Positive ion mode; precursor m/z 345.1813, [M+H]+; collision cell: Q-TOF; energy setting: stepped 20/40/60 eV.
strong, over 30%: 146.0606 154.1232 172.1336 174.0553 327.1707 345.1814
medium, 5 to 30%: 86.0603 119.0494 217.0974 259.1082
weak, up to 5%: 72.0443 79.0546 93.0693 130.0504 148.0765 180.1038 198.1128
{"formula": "C19H24N2O4", "rdbe": "9", "smiles": "C1(O)CCCC1C1COCCN1C(=O)c1cc2cc(OC)ccc2[nH]1"}
